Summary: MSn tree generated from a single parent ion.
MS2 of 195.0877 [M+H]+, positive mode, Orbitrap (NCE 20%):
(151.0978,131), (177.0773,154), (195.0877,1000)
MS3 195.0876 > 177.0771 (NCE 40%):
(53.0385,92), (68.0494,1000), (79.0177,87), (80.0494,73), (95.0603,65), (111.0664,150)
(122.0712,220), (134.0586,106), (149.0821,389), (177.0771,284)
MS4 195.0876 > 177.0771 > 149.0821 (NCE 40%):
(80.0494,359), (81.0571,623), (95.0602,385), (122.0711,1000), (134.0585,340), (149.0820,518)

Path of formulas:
C8H11N4O2+ -(H2O)-> C8H9N4O+ -(CO)-> C7H9N4+
Question: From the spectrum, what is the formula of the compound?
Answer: C8H10N4O2
Question: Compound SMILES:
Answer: CC1=C(C(=O)O)Cn2ncnc2N1C
